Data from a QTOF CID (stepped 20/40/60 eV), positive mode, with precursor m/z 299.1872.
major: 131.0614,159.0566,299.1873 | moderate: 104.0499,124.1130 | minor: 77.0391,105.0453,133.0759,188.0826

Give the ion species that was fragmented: [M+H]+. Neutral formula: C17H22N4O. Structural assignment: Cc1cnc2cc(C(=O)NCC3CCN(C4CC4)C3)ccn12.
